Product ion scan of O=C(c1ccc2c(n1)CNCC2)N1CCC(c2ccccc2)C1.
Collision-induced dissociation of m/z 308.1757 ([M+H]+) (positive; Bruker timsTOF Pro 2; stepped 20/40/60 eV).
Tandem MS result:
77.0386/4 (C6H5+)
79.0543/7 (C6H7+)
89.0385/3 (C7H5+)
93.0574/4 (C6H7N+)
106.0654/13 (C7H8N+)
116.0502/15 (C8H6N+)
118.0529/4 (C7H6N2+)
132.0686/5 (C8H8N2+)
133.0766/100 (C8H9N2+)
161.0713/10 (C9H9N2O+)
190.0976/3 (C10H12N3O+)
308.1763/88 (C19H22N3O+)
CCS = 178.6
